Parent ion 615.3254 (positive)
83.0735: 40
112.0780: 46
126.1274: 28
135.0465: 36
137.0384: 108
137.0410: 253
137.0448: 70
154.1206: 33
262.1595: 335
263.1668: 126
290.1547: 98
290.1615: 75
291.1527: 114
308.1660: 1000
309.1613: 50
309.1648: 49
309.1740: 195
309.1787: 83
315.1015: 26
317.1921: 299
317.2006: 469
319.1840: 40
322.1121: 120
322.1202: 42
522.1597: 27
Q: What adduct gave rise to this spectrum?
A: [2M+H]+
Q: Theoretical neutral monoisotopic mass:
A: 307.1584
Q: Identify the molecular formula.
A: C17H22FNO3
Q: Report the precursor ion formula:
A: C34H45F2N2O6+
Q: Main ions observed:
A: 308.1660 C17H23FNO3+, 290.1547 C17H21FNO2+, 83.0735 C5H9N+
Q: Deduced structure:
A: Cc1cc(C(=O)N2CCCC(C(C)(C)C(=O)O)C2)ccc1F
Q: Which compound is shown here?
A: 2-[1-(4-fluoro-3-methylbenzoyl)piperidin-3-yl]-2-methylpropanoic acid
Q: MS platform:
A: Bruker timsTOF Pro 2
Q: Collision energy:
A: 40 eV
Q: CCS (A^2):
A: 243.3
